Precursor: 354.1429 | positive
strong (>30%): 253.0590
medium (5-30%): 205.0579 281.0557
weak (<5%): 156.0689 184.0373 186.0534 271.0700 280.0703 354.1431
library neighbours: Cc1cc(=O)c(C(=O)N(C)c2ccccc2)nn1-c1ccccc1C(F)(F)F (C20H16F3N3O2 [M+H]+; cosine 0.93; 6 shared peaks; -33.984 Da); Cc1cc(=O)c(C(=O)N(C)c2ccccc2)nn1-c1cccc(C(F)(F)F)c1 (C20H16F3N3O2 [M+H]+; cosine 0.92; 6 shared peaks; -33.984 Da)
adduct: [M+H]+
neutral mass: 353.1351
formula: C17H18F3N3O2
smiles: C(C)N(CC)C(=O)c1nn(-c2ccccc2C(F)(F)F)c(C)cc1=O
instrument: Bruker timsTOF Pro 2
collision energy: 40 eV
ccs: 170.3
